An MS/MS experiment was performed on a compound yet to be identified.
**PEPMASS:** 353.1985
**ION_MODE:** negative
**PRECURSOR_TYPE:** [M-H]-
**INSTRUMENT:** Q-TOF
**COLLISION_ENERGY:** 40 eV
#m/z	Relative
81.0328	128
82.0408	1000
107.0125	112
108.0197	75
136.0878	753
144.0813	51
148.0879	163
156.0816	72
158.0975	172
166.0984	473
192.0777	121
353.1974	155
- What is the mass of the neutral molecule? 354.2056
- Annotated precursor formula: C20H25N4O2-
- Top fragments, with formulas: 166.0984 C8H12N3O-, 158.0975 C11H12N-, 148.0879 C8H10N3-, 136.0878 C7H10N3-, 82.0408 C3H4N3-
- Give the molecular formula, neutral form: C20H26N4O2
- Double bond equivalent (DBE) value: 10
- Key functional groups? urea; benzene ring; pyrazole
- Structure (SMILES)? Cc1cc(C)c2c(c1)CN(C(=O)Nc1ccnn1CC1CCOC1)CC2
